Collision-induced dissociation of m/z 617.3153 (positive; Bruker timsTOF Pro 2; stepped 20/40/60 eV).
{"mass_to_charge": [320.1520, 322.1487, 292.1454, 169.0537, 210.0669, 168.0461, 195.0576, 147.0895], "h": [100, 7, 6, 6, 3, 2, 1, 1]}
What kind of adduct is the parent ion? [2M+Na]+
What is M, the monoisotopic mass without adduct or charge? 297.1623
What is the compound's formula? C13H23N5OS
Structure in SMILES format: CC(C)(C)NC(=O)CSc1nnnn1C1CCCCC1
